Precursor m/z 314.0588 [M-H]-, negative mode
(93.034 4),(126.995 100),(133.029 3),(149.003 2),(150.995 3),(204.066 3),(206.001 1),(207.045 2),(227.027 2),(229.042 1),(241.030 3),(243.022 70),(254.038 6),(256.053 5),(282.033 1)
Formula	C17H14ClNO3
Smiles	Clc1ccc(Oc2ccccc2C2=C(O)CN(C)C2=O)cc1
Instrument	Orbitrap ID-X
Collision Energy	60% (normalized)
